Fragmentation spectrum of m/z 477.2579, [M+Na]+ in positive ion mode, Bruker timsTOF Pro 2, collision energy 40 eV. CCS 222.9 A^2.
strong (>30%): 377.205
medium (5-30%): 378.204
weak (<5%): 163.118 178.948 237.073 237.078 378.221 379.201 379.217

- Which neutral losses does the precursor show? C5H8O2 (a Boc group, as isobutene + CO2) to 377.205
- So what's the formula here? C24H34N6O3
- Give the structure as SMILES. Cc1ccc2c(c1)c(=O)n(C)c1nnc(CN3CCCCC3C(C)NC(=O)OC(C)(C)C)n21
